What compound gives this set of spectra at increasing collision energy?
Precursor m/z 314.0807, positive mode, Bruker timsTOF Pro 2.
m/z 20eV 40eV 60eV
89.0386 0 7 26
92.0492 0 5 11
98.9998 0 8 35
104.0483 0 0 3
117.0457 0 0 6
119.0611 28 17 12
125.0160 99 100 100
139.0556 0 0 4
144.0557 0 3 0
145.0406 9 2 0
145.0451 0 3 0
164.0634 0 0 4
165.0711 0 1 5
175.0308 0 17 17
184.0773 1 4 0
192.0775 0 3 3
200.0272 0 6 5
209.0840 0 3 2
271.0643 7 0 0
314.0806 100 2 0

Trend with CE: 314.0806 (C15H13ClN5O+) dominant early, 125.0160 (C7H6Cl+) dominant late.
adduct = [M+H]+
formula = C15H12ClN5O
smiles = O=C(NCc1ccccc1Cl)c1cccc(-n2cnnn2)c1
